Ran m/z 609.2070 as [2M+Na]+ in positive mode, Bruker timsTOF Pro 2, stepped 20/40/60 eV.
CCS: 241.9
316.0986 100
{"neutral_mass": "293.1086", "formula": "C15H19NO3S", "precursor_ion": "C30H38N2NaO6S2+", "rdbe": "7"}
